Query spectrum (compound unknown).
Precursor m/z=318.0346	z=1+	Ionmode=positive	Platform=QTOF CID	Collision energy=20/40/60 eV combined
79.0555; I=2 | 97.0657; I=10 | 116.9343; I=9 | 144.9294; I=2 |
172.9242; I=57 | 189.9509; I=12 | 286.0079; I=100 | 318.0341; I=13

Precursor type [M+H]+; M(neutral) = 318.0346 - 1.0073 = 317.0273 Da.
Elemental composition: C12H16BrNO4, +3.3 ppm, RDBE 5.
Main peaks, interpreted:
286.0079 C11H13BrNO3+, loss of methanol (CH4O)
189.9509 C5H5BrNO2+, loss of C7H12O2
172.9242 C5H2BrO2+, loss of C7H15NO2
116.9343 C3H2Br+, loss of C9H15NO4
97.0657 C6H9O+, loss of C6H8BrNO3
Explained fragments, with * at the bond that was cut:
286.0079 *CC(NC(=O)c1occc1Br)C1CCCO1
189.9509 *NC(=O)c1occc1Br
172.9242 *C(=O)c1occc1Br
97.0657 *CC(*)C1CCCO1
The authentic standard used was 3-bromo-N-[2-methoxy-1-(oxolan-2-yl)ethyl]furan-2-carboxamide, C12H16BrNO4, SMILES COCC(NC(=O)c1occc1Br)C1CCCO1.
